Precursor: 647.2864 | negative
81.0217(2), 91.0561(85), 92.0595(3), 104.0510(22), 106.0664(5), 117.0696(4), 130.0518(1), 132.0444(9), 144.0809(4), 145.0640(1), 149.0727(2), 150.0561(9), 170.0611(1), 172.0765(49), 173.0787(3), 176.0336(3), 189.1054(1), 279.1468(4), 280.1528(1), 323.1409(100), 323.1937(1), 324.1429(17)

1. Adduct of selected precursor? [2M-H]-
2. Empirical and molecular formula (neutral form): C19H20N2O3
3. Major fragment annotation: 323.1409 C19H19N2O3-, 172.0765 C11H10NO-, 150.0561 C8H8NO2-, 132.0444 C8H6NO-, 117.0696 C9H9-, 106.0664 C7H8N-, 104.0510 C7H6N-, 91.0561 C7H7-
4. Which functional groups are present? carboxylic acid, urea, benzene ring
5. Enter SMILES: N(CC1CC1c1ccccc1)C(=O)NCc1ccc(C(=O)O)cc1
6. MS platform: Bruker timsTOF Pro 2
7. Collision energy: 60 eV
8. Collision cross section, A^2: 248.3
